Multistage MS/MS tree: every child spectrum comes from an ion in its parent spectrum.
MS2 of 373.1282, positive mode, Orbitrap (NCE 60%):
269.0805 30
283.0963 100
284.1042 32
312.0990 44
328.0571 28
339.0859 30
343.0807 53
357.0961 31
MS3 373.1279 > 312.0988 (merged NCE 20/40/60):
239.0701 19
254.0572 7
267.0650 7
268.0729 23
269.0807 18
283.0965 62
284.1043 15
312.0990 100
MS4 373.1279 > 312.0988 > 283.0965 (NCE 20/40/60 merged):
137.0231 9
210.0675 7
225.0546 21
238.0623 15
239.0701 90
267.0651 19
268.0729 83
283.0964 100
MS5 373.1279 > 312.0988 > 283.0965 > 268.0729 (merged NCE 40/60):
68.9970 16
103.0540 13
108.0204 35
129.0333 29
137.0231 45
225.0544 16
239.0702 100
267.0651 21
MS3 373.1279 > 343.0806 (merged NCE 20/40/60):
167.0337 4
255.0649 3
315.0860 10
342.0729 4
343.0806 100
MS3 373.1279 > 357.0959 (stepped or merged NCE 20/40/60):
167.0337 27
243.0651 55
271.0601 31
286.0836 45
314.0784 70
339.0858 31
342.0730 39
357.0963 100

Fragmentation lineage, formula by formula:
C20H21O7+ -(C2H5O2)-> C18H16O5+ -(CHO)-> C17H15O4+ -(CH3)-> C16H12O4+
C20H21O7+ -(C2H6)-> C18H15O7+
C20H21O7+ -(CH4)-> C19H17O7+
{"adduct": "[M+H]+", "formula": "C20H20O7", "smiles": "COc1cc(OC)c2c(=O)cc(-c3cc(OC)c(OC)c(OC)c3)oc2c1", "name": "5,7,3',4',5'-Pentamethoxyflavone"}
